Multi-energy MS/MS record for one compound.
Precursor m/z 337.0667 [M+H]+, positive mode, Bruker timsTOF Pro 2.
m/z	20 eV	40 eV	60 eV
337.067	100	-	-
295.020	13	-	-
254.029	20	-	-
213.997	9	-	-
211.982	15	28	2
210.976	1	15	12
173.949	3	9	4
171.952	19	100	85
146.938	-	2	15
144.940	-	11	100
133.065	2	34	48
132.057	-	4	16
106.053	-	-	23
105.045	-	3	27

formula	C14H17BrN4O
smiles	C#CCN(C(=O)c1nc(NC(C)C)ncc1Br)C1CC1
